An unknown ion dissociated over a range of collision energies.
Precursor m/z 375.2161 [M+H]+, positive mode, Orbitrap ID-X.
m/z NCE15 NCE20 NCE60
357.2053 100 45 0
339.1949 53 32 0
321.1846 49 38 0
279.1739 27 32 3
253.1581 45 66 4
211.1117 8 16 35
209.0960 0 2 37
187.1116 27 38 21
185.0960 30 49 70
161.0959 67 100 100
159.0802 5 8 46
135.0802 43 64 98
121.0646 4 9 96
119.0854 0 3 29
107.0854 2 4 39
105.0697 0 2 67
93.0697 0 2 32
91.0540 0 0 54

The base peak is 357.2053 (C22H29O4+) when the collision energy is low and 161.0959 (C11H13O+) when it is high.
{"fragments": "357.2053 C22H29O4+; 339.1949 C22H27O3+; 321.1846 C22H25O2+; 279.1739 C20H23O+; 253.1581 C18H21O+; 211.1117 C15H15O+; 209.0960 C15H13O+; 187.1116 C13H15O+", "formula": "C22H30O5", "class": "Steroids and steroid derivatives / Hydroxysteroids", "smiles": "CC1CC2C(C(O)CC3(C)C2CCC3(O)C(=O)CO)C2(C)C=CC(=O)C=C12", "name": "methylprednisolone"}
